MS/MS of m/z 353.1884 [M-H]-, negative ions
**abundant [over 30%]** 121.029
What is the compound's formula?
C21H26N2O3
Any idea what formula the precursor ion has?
C21H25N2O3-
Deduced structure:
Cc1ccccc1C(C)(C)CNC(=O)N1CCOc2cc(O)ccc2C1
MS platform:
Bruker timsTOF Pro 2
Which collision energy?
40 eV
CCS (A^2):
192.8
